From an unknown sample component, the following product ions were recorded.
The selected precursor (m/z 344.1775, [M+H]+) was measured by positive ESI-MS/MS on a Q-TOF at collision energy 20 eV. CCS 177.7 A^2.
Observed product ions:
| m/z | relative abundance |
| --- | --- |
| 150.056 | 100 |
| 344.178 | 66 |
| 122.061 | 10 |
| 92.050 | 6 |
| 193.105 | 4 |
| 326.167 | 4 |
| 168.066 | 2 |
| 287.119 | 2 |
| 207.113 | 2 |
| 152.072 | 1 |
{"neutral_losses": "H2O (water) to 326.167", "formula": "C19H22FN3O2", "groups": "amide, methoxy, aniline nitrogen, benzene ring, pyridine, piperazine, aryl fluoride", "smiles": "COc1cc(C)cnc1C(=O)N1CCN(c2cccc(F)c2)CC1C"}
